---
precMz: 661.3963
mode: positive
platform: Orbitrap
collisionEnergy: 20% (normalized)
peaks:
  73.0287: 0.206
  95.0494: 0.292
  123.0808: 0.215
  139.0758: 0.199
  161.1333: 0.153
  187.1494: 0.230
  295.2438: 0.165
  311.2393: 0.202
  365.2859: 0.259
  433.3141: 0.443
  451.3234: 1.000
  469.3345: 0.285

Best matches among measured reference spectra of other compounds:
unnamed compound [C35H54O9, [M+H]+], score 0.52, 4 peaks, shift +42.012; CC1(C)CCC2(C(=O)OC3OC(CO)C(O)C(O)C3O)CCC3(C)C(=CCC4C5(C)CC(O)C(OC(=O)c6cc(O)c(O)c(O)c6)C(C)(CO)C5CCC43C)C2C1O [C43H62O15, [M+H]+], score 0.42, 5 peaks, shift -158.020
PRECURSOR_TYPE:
[M+H]+
Best-fit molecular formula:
C37H56O10
Major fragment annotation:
451.3234 C30H43O3+; 365.2859 C26H37O+; 187.1494 C14H19+; 123.0808 C8H11O+; 95.0494 C6H7O+
Natural-product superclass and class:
Terpenoids; Triterpenoids; Cycloartane triterpenoids
Which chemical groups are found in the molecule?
ester; alcohol; glycoside; epoxide; steroid-type tetracycle
Propose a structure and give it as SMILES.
CC(=O)OC1CC23CC24CCC(OC2OCC(O)C(O)C2O)C(C)(C)C4CCC3C2(C)CC3OC4(CC(C)C3C12C)OCC1(C)OC14
Best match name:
26-Deoxyactein
Where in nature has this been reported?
Actaea racemosa, Actaea cimicifuga, Actaea elata and 3 more
